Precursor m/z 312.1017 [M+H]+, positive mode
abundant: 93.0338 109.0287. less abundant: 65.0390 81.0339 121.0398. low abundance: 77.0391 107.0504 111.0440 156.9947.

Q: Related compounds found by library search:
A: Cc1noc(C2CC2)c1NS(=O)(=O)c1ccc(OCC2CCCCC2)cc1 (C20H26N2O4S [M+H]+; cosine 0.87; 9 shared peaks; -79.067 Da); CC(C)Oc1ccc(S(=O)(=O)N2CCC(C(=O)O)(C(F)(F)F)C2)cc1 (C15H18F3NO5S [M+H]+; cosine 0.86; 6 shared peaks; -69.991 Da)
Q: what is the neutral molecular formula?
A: C13H17N3O4S
Q: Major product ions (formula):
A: 93.0338 C6H5O+; 65.0390 C5H5+
Q: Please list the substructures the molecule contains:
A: sulfonamide, benzene ring
Q: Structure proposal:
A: CCc1nnc(NS(=O)(=O)c2ccc(OC(C)C)cc2)o1
Q: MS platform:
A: Bruker timsTOF Pro 2
Q: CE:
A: 60 eV
Q: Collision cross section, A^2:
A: 175.9
